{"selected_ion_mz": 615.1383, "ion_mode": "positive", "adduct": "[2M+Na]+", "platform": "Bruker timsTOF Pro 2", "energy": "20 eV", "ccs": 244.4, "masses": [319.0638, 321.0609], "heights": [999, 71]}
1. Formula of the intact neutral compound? C12H13FN4O2S
2. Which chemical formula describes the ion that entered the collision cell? C24H26F2N8NaO4S2+
